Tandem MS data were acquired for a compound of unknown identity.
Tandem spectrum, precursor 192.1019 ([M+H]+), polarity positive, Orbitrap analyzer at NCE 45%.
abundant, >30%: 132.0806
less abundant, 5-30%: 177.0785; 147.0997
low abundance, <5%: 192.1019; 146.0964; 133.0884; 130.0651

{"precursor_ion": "C11H14NO2+", "neutral_losses": "CH3 (a methyl radical) to 177.0785; C2H4O2 (acetic acid) to 132.0806", "formula": "C11H13NO2", "rdbe": "6", "groups": "carboxylic acid; aniline nitrogen; benzene ring", "smiles": "CN1CCc2cc(CC(=O)O)ccc21"}
